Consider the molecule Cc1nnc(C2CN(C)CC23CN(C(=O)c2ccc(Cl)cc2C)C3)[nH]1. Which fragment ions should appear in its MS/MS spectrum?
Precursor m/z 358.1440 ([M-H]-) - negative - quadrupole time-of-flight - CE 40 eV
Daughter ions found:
- 125.016 | 100 = C7H6Cl-
- 177.114 | 27 = C9H13N4-
- 108.057 | 23 = C5H6N3-
- 358.144 | 17 = C18H21ClN5O-
- 168.021 | 17
- 161.084 | 5 = C8H9N4-
- 134.072 | 3 = C7H8N3-
- 146.074 | 3
